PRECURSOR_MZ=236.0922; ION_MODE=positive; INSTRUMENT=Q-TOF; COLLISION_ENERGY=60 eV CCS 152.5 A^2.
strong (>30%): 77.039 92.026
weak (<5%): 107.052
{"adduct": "[M+H-H2O]+", "neutral_mass": "253.0950", "precursor_ion": "C12H14NO4+", "fragments": "92.026 C6H4O+, 77.039 C6H5+", "diagnostic_ions": "77.039 = phenyl", "formula": "C12H15NO5", "rdbe": "6", "groups": "carboxylic acid, amide, alcohol, methoxy, benzene ring", "smiles": "O=C(NCC(C)(O)C(=O)O)c1cccc(OC)c1"}
